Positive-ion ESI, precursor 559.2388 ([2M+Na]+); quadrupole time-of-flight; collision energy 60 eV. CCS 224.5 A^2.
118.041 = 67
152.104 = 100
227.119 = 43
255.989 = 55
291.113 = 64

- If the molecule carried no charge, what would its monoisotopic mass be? 268.1245
- Formula: C13H20N2O2S
- Structure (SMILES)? Cc1cscc1NC(=O)N1CCCC1CCCO
